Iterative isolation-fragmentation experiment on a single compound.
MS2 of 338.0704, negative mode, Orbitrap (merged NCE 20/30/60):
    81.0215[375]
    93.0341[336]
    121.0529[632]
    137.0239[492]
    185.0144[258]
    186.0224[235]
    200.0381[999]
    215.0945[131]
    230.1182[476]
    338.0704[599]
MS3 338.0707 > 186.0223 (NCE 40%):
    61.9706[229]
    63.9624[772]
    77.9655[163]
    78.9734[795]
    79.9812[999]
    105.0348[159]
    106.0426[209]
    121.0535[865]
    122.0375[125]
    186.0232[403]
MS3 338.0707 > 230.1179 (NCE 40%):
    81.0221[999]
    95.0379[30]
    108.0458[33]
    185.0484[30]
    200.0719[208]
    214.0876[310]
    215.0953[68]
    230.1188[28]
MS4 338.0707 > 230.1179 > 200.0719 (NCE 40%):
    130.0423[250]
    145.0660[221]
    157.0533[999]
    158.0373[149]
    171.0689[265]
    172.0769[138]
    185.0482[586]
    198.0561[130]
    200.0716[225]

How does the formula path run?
C15H16NO6S- -(C8H8O3)-> C7H8NO3S-
adduct	[M-H]-
formula	C15H17NO6S
smiles	O=C(O)c1cc(CNS(=O)(=O)c2ccc(OC)c(C)c2)oc1C
